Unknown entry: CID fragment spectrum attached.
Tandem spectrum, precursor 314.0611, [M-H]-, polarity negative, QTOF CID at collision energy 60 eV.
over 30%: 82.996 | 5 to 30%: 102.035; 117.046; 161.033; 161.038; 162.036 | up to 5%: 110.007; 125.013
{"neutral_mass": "315.0678", "precursor_ion": "C15H12N3O3S-", "formula": "C15H13N3O3S", "rdbe": "11", "groups": "amide; benzene ring; thiophene", "smiles": "O=C(Cn1c(-c2ccccc2)noc1=O)NCc1cccs1", "name": "2-(5-oxo-3-phenyl-4,5-dihydro-1,2,4-oxadiazol-4-yl)-N-[(thiophen-2-yl)methyl]acetamide"}
